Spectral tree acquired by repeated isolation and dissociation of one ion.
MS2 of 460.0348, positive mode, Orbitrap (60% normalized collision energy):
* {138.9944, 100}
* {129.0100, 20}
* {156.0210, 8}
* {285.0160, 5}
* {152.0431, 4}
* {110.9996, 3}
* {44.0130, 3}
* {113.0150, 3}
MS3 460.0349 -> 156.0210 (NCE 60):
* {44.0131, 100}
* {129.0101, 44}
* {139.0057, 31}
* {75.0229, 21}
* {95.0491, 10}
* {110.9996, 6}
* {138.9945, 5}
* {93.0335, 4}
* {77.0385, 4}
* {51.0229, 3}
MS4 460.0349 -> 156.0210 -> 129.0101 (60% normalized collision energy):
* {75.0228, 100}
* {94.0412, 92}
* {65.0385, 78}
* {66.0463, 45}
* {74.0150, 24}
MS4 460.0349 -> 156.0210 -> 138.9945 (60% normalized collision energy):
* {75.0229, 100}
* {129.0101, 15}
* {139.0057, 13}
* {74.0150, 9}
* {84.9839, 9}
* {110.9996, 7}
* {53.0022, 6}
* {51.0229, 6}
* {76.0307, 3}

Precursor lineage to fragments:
C18H12Cl2F4N5O+ -(C11H5ClF4N4)-> C7H7ClNO+ -(CHN)-> C6H6ClO+
C18H12Cl2F4N5O+ -(C11H5ClF4N4)-> C7H7ClNO+ -(H3N)-> C7H4ClO+
Which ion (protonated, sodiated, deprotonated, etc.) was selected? [M+H]+
Elemental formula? C18H11Cl2F4N5O
What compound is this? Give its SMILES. O=C(NC(=Nc1cc(C(F)(F)F)[nH]n1)Nc1cc(F)cc(Cl)c1)c1cccc(Cl)c1
Compound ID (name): Parimifasor
